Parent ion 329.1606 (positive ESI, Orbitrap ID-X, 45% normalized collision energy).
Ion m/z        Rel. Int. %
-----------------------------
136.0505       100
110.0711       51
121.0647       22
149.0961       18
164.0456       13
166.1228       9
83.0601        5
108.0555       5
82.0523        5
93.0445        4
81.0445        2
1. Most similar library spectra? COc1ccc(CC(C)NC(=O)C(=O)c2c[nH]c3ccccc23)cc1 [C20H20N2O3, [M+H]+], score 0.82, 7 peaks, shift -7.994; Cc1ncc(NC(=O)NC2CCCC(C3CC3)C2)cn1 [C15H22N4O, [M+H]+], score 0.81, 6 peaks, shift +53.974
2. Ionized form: [M+H]+
3. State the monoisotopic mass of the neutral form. 328.1535
4. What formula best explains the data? C17H20N4O3
5. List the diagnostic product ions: 110.0711 = histidine immonium
6. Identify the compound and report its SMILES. COc1cccc(CCCN2C(=O)NC(Cc3cnc[nH]3)C2=O)c1
